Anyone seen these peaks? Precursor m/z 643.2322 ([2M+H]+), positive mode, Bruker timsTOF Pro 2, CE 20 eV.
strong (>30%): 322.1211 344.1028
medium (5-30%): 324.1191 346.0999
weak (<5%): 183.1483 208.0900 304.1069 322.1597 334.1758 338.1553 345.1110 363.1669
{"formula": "C17H20ClNO3", "groups": "amide, alcohol, benzene ring, furan, aryl chloride", "smiles": "O=C(NCC1CCCC(CO)C1)c1cc2cc(Cl)ccc2o1"}
